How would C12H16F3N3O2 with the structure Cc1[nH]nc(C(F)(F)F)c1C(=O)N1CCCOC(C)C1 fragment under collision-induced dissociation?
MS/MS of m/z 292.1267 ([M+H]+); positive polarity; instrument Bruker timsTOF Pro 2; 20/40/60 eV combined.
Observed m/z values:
{177.0281 | 999 / 116.1079 | 307 / 292.1276 | 266 / 157.0218 | 84 / 101.0205 | 82 / 75.0051 | 46 / 272.1221 | 36 / 115.9951 | 28 / 134.0219 | 27 / 98.0972 | 25}
CCS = 157.7
